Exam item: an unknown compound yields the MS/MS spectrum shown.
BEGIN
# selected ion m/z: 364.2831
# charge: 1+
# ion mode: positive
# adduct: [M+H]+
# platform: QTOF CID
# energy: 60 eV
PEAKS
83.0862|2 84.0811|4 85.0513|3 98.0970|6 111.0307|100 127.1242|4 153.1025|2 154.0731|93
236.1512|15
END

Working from [M+H]+: M = 364.2831 - 1.0073 = 363.2758 Da.
Accurate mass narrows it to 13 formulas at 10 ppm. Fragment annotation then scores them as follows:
C18H33N7O +3.2 ppm, 100%
C18H41N3S2 +4.5 ppm, 98%
C17H37N3O5 +6.9 ppm, 99%
NOTE: C18H33N7O and C17H37N3O5 tie on coverage -> reporting C18H33N7O (+3.2 ppm, RDBE 6)
Going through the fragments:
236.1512 C11H18N5O+, loss of C7H16N2
154.0731 C5H8N5O+, loss of C13H26N2
127.1242 C7H15N2+, loss of C11H19N5O
111.0307 C3H3N4O+, loss of C15H31N3
98.0970 C6H12N+, loss of C12H22N6O
85.0513 C2H5N4+, loss of C16H29N3O
84.0811 C5H10N+, loss of C13H24N6O; tetrahydropyridinium (piperidine type)
Substructure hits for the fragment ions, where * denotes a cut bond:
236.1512 *CCNC(=O)Nc1ncn(C2CCCCC2)n1
154.0731 *CCNC(=O)Nc1ncn(*)n1
127.1242 *N1CCC(N(C)C)CC1
111.0307 *C(=O)Nc1ncn(*)n1
Verdict: CN(C)C1CCN(CCNC(=O)Nc2ncn(C3CCCCC3)n2)CC1 (formula C18H33N7O).
